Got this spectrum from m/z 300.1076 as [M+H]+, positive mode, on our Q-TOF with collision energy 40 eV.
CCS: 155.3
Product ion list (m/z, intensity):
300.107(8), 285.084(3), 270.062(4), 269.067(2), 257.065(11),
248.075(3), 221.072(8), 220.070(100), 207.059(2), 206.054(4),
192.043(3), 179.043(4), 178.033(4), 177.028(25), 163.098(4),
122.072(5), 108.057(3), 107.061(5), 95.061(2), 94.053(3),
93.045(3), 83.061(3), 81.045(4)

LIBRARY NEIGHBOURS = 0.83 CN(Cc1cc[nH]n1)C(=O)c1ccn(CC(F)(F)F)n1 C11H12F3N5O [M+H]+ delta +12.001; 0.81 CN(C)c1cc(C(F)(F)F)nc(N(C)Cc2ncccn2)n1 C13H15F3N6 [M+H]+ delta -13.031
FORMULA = C12H12F3N5O
SMILES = COc1cc(C(F)(F)F)nc(N(C)Cc2ncccn2)n1
NAME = 4-methoxy-N-methyl-N-[(pyrimidin-2-yl)methyl]-6-(trifluoromethyl)pyrimidin-2-amine
